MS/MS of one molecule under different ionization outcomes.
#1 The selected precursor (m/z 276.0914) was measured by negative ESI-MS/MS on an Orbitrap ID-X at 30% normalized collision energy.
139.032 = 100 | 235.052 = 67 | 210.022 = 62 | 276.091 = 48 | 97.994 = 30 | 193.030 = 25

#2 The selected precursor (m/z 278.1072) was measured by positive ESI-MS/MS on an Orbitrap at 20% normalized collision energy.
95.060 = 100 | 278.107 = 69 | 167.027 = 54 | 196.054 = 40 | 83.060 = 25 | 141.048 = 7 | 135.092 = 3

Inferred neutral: 277.0987 from 276.0914 as [M-H]-; 277.0999 from 278.1072 as [M+H]+
{"formula": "C12H15N5OS", "fragments": "from the [M+H]+ precursor, 196.054 C8H10N3OS+, 167.027 C7H7N2OS+, 141.048 C6H9N2S+, 95.060 C5H7N2+, 83.060 C4H7N2+", "smiles": "Cn1nccc1CNC(=O)c1cnc(NC2CC2)s1"}
